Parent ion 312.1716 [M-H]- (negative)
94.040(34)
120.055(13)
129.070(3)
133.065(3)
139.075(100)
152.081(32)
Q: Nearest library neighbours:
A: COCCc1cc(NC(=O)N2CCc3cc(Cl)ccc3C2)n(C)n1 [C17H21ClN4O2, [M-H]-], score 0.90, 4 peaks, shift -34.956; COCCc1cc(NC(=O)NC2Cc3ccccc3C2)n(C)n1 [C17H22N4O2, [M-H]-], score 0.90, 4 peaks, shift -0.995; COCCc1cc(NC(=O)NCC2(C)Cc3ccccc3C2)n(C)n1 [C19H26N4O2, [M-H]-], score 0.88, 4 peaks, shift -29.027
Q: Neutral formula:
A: C18H23N3O2
Q: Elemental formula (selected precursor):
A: C18H22N3O2-
Q: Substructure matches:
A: amide, methoxy, benzene ring, pyrazole
Q: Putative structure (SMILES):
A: c1(C2CC2CC(=O)Nc2cc(CCOC)nn2C)ccccc1
Q: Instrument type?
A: Bruker timsTOF Pro 2
Q: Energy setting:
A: 60 eV
Q: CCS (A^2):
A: 208.0
